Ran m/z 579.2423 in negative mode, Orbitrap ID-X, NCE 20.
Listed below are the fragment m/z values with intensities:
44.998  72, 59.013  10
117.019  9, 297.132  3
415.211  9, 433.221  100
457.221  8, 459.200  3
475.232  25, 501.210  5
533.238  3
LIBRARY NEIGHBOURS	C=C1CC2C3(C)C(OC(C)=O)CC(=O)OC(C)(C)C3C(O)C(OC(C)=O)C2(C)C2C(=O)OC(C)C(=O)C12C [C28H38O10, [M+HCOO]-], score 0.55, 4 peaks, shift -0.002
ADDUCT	[M+HCOO]-
FORMULA	C28H38O10
FRAGMENTS	501.210 C27H33O9-; 475.232 C26H35O8-; 457.221 C26H33O7-; 433.221 C24H33O7-; 415.211 C24H31O6-; 117.019 C4H5O4-; 59.013 C2H3O2-; 44.998 CHO2-
DIAGNOSTIC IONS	59.013 = acetate or sugar cross-ring ion
SMILES	C=C1CC2C3(C)C(O)CC(=O)C(C)(C)C3C(O)C(OC(C)=O)C2(C)C2C(=O)OC(C)(C(=O)OC)C(=O)C12C
